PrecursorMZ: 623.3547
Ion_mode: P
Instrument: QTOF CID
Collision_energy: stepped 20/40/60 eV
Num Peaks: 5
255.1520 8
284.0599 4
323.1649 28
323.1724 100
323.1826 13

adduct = [2M+Na]+
formula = C18H24N2O2
fragments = 323.1724 C18H24N2NaO2+
rdbe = 8
groups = amide; tertiary amine; benzene ring; furan
smiles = CN(C)C(CNC(=O)c1c(C)oc(C)c1C)c1ccccc1
